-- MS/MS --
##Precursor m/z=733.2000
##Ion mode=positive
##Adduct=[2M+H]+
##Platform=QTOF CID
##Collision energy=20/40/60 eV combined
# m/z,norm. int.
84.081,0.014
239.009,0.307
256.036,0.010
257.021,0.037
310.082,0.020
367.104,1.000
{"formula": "C16H16F2N4O2S", "groups": "amide, lactam, aniline nitrogen, benzene ring, thiazole, aryl fluoride", "smiles": "CCN(C(=O)c1csc(Nc2cc(F)cc(F)c2)n1)C1CCNC1=O"}
